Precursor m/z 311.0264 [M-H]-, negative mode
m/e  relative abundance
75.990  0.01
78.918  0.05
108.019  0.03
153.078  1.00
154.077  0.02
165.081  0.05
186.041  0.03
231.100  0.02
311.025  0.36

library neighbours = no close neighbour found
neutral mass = 312.0334
formula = C10H13BrN6O
fragments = 186.041 C8H4N5O-, 153.078 C6H9N4O-, 108.019 C4H2N3O-, 78.918 Br-
diagnostic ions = 78.918 = bromide
groups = amide; pyrazole; aryl bromide
smiles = CN(C)C(=O)c1cn[nH]c1NCc1[nH]ncc1Br
instrument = Bruker timsTOF Pro 2
collision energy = 20 eV
ccs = 178.6
